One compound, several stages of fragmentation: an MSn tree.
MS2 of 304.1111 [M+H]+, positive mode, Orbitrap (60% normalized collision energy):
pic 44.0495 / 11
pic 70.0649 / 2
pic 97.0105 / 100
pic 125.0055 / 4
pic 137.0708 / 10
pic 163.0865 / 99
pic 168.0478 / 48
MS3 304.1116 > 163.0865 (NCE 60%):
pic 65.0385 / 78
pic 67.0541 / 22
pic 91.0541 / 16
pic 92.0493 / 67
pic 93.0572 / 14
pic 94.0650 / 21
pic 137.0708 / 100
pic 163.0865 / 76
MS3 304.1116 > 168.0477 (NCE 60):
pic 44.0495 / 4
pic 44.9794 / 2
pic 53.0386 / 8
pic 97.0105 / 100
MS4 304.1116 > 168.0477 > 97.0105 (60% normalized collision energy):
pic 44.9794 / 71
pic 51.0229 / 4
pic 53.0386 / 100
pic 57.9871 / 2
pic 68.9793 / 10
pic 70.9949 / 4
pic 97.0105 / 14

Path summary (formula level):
C15H18N3O2S+ -(C6H7NOS)-> C9H11N2O+
C15H18N3O2S+ -(C7H8N2O)-> C8H10NOS+ -(C3H5NO)-> C5H5S+
Question: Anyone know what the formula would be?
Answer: C15H17N3O2S
Question: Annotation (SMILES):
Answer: O=C(Cc1cccs1)NCCn1nc2c(cc1=O)CCC2
